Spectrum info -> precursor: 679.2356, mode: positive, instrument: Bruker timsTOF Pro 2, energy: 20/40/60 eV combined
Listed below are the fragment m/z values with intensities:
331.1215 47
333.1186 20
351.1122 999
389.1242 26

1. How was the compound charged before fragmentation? [2M+Na]+
2. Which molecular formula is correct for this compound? C18H17FN2O3
